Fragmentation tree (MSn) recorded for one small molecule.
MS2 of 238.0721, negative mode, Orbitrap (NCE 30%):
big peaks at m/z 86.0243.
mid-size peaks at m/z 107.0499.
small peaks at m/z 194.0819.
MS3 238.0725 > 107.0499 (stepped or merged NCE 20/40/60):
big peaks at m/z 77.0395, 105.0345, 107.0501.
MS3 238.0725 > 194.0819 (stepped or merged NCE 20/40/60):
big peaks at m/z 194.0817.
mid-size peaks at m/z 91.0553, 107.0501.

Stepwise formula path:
C11H12NO5- -(C4H5NO4)-> C7H7O-
C11H12NO5- -(CO2)-> C10H12NO3-
1. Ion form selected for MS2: [M-H]-
2. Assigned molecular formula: C11H13NO5
3. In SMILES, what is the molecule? NC(C(=O)O)C(OCc1ccccc1)C(=O)O
4. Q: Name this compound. Dl-tboa
